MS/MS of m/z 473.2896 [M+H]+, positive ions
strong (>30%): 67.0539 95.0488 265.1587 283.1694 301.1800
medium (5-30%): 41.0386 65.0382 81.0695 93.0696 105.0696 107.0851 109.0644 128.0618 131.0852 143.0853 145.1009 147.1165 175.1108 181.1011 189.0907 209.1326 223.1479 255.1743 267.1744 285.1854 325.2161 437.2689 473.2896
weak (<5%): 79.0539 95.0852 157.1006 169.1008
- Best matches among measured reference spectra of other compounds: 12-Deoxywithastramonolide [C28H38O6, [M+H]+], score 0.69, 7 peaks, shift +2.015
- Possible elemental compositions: C28H40O6 (-0.4 ppm), C27H35F3N4 (+2.0 ppm), C20H43F2N4O2PS (+2.3 ppm), C23H43F3O4S (-2.3 ppm), C25H41FO7 (-2.8 ppm); 55 CHNOPSFCl formulas within 5 ppm
- Assigned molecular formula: C28H40O6
- Assign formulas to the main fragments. 301.1800 C19H25O3+; 95.0488 C6H7O+; 67.0539 C5H7+
- Class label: Steroids and steroid derivatives
- Write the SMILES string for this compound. CC1=C(CO)C(=O)OC(C(C)C2CCC3C4CC5OC56C(O)CCC(=O)C6(C)C4CCC23C)C1
- Identity: Dihydrowithaferin A
- Organism(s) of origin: Withania somnifera, Vassobia breviflora, Withania aristata
- MS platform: Orbitrap ID-X, MSn scans merged into one pseudo-MS2
- Collision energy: merged NCE 20/30/40/60
